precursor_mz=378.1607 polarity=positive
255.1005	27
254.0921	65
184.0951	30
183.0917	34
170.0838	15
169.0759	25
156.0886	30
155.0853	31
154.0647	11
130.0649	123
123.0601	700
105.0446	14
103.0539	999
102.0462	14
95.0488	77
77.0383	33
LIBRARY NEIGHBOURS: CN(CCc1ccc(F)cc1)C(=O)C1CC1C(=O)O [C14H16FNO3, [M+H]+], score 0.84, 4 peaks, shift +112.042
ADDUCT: [M+H]+
CANDIDATE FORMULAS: C12H27NO12 (+0.3 ppm), C22H20FN3O2 (-1.4 ppm), C19H21F2N3O3 (-4.4 ppm), C14H27ClF3N3OS (+5.0 ppm); 48 CHNOPSFCl formulas within 5 ppm
FORMULA: C22H20FN3O2
FRAGMENTS: 254.0921 C14H12N3O2+, 183.0917 C12H11N2+, 130.0649 C9H8N+, 123.0601 C8H8F+, 103.0539 C8H7+, 77.0383 C6H5+
GROUPS: imide, benzene ring, indole, aryl fluoride
SMILES: Cc1[nH]c2ccccc2c1C1=C(NCCc2ccc(F)cc2)C(=O)N(C)C1=O
NAME: IM-12
INSTRUMENT: Orbitrap ID-X
COLLISION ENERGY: NCE 60%
